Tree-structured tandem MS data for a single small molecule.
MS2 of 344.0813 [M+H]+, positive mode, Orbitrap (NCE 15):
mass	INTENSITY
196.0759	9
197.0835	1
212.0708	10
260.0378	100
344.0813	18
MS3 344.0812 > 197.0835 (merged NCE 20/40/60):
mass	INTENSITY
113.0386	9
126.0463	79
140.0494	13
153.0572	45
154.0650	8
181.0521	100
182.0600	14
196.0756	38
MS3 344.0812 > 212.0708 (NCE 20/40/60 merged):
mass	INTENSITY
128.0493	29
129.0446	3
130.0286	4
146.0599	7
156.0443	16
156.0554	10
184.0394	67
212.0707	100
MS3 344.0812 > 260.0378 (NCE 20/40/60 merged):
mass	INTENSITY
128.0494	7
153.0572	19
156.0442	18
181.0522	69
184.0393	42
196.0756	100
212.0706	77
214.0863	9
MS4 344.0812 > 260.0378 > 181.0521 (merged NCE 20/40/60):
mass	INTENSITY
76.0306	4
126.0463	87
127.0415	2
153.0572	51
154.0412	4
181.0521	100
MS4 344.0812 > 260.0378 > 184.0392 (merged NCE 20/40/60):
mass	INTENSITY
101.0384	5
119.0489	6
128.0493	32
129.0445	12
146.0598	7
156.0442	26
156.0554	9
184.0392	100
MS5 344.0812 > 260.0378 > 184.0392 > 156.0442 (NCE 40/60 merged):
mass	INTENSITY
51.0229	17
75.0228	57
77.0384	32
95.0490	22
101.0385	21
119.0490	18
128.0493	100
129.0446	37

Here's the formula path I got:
C15H14N5O3S+ -(C2H3N4O2S)-> C13H11NO+
C15H14N5O3S+ -(C2H4N4)-> C13H10NO3S+ -(CH3O2S)-> C12H7NO+
{"formula": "C15H13N5O3S", "smiles": "CCN1C(=O)c2cccc3c(S(=O)(=O)Nc4ncn[nH]4)ccc1c23"}
